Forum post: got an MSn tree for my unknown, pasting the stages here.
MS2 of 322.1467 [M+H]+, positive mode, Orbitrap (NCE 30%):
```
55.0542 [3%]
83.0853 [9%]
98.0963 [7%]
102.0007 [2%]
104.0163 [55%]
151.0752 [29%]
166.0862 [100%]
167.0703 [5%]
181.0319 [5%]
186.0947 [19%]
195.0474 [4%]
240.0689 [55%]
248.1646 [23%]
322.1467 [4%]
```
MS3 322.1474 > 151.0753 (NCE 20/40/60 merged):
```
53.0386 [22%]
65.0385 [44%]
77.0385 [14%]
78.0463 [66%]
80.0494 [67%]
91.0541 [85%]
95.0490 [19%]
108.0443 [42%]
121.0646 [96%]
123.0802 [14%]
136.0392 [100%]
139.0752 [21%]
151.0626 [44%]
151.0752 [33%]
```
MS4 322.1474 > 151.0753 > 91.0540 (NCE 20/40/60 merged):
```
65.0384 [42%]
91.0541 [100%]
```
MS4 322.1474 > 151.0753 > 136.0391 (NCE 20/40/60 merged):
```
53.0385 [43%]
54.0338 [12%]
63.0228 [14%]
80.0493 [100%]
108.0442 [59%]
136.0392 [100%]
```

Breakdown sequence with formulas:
C17H24NO3S+ -(C8H13NOS)-> C9H11O2+ -(C2H4O2)-> C7H7+
Formula: C17H23NO3S
Smiles: COc1ccc(OC)c(C2SCC(=O)N2C2CCCCC2)c1
